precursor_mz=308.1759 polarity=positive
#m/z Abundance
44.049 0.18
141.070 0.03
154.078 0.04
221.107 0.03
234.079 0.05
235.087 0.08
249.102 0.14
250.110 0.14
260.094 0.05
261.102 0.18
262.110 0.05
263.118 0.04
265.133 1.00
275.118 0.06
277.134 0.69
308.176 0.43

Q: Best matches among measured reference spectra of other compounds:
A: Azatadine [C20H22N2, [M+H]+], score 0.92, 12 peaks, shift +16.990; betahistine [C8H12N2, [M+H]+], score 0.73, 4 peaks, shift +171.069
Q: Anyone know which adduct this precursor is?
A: [M+H]+
Q: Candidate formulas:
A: C19H21N3O (+0.5 ppm), C11H22F5N3O (+1.0 ppm), C16H22FN3O2 (-3.2 ppm), C14H21F4N3 (+4.8 ppm), C17H26NO2P (-4.9 ppm); 8 CHNOPSFCl formulas within 5 ppm
Q: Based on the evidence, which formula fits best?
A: C19H21N3O
Q: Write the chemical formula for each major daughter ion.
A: 277.134 C18H17N2O+, 275.118 C18H15N2O+, 265.133 C17H17N2O+, 261.102 C17H13N2O+, 250.110 C16H14N2O+, 249.102 C16H13N2O+, 235.087 C15H11N2O+, 44.049 C2H6N+
Q: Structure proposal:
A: CN1CCC(=C2c3ccccc3CCn3c(C=O)cnc32)CC1
Q: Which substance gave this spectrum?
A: Alcaftadine
Q: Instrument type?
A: Orbitrap ID-X, MSn scans merged into one pseudo-MS2
Q: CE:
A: NCE 20/30/40/60 merged
